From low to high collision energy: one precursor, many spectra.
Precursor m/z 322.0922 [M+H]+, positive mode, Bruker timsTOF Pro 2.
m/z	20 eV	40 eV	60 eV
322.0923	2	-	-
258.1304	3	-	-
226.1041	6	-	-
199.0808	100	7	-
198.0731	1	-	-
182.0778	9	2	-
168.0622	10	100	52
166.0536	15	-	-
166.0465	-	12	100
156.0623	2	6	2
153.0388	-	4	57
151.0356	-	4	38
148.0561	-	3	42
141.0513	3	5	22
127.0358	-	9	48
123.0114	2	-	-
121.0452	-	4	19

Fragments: 168.0622 C9H8F2N+; 166.0536 C5H12NO3S+; 166.0465 C9H6F2N+; 151.0356 C9H5F2+; 148.0561 C9H7FN+; 141.0513 C8H7F2+; 127.0358 C7H5F2+; 121.0452 C8H6F+
Formula: C13H17F2NO4S
Smiles: COCCS(=O)(=O)N1CCOC(c2ccc(F)cc2F)C1
